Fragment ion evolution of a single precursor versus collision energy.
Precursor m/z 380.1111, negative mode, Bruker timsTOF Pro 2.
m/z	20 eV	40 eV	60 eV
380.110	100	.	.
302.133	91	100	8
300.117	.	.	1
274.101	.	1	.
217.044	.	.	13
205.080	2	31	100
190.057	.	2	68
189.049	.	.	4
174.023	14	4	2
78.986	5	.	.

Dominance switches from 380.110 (C17H22N3O3S2-) to 205.080 (C11H13N2S-) across the collision energy range.
Precursor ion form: [M-H]-
Formula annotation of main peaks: 302.133 C16H20N3OS-; 217.044 C11H9N2OS-; 205.080 C11H13N2S-; 174.023 C6H8NO3S-
What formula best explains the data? C17H23N3O3S2
Annotated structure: O=S(C)(=O)N1CCCC1C(=O)Nc1ccc2nc(C(C)(C)C)sc2c1
What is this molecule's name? N-(2-tert-butyl-1,3-benzothiazol-6-yl)-1-methanesulfonylpyrrolidine-2-carboxamide
